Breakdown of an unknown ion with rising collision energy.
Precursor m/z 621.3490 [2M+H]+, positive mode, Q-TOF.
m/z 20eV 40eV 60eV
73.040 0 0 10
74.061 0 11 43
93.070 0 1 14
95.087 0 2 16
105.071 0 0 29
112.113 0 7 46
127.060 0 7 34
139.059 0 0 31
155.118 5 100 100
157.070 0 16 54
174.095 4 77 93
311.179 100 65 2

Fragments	174.095 C8H16NOS+; 157.070 C8H13OS+; 155.118 C8H15N2O+; 139.059 C8H11S+; 112.113 C7H14N+; 105.071 C8H9+; 95.087 C7H11+; 93.070 C7H9+
Formula	C16H26N2O2S
Smiles	C1C(NC(=O)NCC2CC=CCC2)CCOC12CCSC2
Name	1-[(cyclohex-3-en-1-yl)methyl]-3-{6-oxa-2-thiaspiro[4.5]decan-9-yl}urea
